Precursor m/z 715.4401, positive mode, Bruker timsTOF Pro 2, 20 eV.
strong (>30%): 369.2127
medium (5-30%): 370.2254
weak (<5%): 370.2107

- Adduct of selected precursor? [2M+Na]+
- Identify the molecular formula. C20H30N2O3
